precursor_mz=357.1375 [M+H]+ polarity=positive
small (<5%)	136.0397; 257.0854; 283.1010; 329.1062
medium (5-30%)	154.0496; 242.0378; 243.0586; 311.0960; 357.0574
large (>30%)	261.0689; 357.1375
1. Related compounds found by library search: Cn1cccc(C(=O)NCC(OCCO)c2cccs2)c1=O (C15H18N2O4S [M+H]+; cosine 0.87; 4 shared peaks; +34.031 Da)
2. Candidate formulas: C18H20N4O2S (-1.3 ppm), C13H23F2N2O5P (-2.9 ppm), C12H22ClF5N2O2 (+3.4 ppm), C19H21N2O3P (+3.5 ppm), C17H25Cl2F3 (+4.7 ppm); 41 CHNOPSFCl formulas within 5 ppm
3. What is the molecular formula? C18H20N4O2S
4. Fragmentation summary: 311.0960 C16H15N4OS+; 261.0689 C13H13N2O2S+; 243.0586 C13H11N2OS+; 136.0397 C7H6NO2+
5. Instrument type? Orbitrap ID-X
6. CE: 20% (normalized)
